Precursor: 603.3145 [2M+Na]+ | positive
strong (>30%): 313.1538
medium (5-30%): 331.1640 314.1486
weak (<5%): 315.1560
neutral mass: 290.1630
formula: C16H22N2O3
rdbe: 7
instrument: Bruker timsTOF Pro 2
collision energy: 20 eV
ccs: 247.4
